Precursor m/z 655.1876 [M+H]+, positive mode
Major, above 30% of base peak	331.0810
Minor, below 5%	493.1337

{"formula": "C29H34O17", "fragments": "331.0810 C17H15O7+", "class": "Phenylpropanoids and polyketides > Isoflavonoids > Isoflavonoid O-glycosides", "smiles": "COc1cc2occ(-c3ccc(OC4OC(COC5OC(CO)C(O)C(O)C5O)C(O)C(O)C4O)c(O)c3)c(=O)c2c(OC)c1O", "instrument": "Orbitrap ID-X", "collision_energy": "20% (normalized)"}
